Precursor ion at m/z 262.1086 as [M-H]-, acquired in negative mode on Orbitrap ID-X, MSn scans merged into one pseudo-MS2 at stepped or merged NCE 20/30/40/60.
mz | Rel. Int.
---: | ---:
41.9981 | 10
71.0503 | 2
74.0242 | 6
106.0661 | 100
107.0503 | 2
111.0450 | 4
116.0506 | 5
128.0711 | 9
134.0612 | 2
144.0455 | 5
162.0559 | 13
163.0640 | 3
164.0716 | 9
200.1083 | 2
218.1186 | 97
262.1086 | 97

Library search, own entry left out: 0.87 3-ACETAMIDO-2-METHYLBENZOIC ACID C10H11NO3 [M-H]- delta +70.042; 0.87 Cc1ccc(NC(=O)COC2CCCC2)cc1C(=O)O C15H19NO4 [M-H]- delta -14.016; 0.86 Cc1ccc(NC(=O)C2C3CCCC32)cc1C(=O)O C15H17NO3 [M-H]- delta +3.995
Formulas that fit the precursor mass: C14H17NO4 (+0.5 ppm), C12H19F2NOS (+1.3 ppm), C9H18ClN5O2 (+3.7 ppm), C7H14F5N5 (-4.0 ppm); 8 CHNOPSFCl formulas within 5 ppm
Which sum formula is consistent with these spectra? C14H17NO4
What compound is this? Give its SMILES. Cc1ccc(C(=O)O)cc1NC(=O)COCC1CC1
